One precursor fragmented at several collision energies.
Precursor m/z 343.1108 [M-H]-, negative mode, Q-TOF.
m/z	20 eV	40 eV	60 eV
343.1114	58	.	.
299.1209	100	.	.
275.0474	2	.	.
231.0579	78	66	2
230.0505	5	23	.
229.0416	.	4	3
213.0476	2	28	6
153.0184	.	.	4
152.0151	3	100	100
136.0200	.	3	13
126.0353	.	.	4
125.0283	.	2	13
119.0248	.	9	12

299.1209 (C17H16FN2O2-) dominates at low energy and 152.0151 (C7H3FNO2-) at high energy.
{"fragments": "299.1209 C17H16FN2O2-, 231.0579 C12H8FN2O2-, 230.0505 C12H7FN2O2-, 213.0476 C12H6FN2O-, 152.0151 C7H3FNO2-, 136.0200 C7H3FNO-, 125.0283 C6H4FNO-, 119.0248 C6H3N2O-", "formula": "C18H17FN2O4", "smiles": "O=C(O)c1cncc(C(=O)Nc2ccc(F)cc2OC2CCCC2)c1"}
